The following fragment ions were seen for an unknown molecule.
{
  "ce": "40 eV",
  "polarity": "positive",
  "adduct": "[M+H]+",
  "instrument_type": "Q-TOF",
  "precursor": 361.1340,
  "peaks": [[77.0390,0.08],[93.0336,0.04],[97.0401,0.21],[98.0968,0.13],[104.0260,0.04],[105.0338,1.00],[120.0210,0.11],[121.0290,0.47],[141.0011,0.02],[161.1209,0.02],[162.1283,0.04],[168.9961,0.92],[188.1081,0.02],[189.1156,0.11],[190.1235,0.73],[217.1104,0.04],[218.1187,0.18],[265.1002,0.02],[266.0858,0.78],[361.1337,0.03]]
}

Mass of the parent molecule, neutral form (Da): 360.1256. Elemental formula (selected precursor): C17H21N4O3S+. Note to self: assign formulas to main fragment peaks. 266.0858 C13H16NO3S+; 168.9961 C7H5O3S+; 105.0338 C7H5O+; 98.0968 C6H12N+; 77.0390 C6H5+. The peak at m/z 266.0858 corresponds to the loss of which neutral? C4H5N3. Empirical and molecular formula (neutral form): C17H20N4O3S. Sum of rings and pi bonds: 10. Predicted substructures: amide; sulfonamide; benzene ring; pyrimidine. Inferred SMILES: c1(NC(=O)c2cccc(S(=O)(=O)N3CCCCCC3)c2)ccncn1.
